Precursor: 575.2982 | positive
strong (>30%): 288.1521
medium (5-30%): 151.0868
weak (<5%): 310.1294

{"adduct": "[2M+H]+", "formula": "C13H19F2N3O2", "fragments": "288.1521 C13H20F2N3O2+, 151.0868 C8H11N2O+", "smiles": "Cc1nn(C)c(C)c1CC(=O)N1CCC(O)(C(F)F)C1", "instrument": "Bruker timsTOF Pro 2", "collision_energy": "stepped 20/40/60 eV", "ccs": "238.8"}
